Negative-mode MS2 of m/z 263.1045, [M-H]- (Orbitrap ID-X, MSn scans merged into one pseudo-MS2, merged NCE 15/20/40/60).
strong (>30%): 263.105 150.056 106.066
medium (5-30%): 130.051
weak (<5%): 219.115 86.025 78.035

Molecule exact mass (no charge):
264.1110
What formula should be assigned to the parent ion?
C13H15N2O4-
Exercise: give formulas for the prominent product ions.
219.115 C12H15N2O2-; 150.056 C8H8NO2-; 130.051 C5H8NO3-; 106.066 C7H8N-; 78.035 C5H4N-
Which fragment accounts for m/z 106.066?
C7H8N-
Losses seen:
CO2 (carbon dioxide) to 219.115
Predicted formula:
C13H16N2O4
Hydrogen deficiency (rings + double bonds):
7
functional_groups:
carboxylic acid, amide, pyridine, morpholine
Suggested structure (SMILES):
O=C(O)C1COCCN1C(=O)CCc1cccnc1
